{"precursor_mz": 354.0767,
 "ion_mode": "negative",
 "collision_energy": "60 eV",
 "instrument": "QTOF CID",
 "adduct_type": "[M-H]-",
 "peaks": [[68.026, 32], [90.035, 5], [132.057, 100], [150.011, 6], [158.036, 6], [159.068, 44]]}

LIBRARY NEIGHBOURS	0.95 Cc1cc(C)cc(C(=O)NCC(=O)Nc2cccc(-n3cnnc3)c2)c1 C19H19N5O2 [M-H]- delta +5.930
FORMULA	C17H14ClN5O2
SMILES	N(CC(=O)Nc1cccc(-n2cnnc2)c1)C(=O)c1ccccc1Cl
